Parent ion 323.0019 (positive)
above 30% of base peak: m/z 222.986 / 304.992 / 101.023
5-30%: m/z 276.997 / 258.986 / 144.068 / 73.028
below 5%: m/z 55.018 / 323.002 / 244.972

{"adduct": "[M+H]+", "formula": "C13H11BrN2O3", "precursor_ion": "C13H12BrN2O3+", "smiles": "O=C(O)CCC(=O)Nc1ccc(Br)c2cccnc12", "instrument": "Orbitrap ID-X", "collision_energy": "NCE 30"}
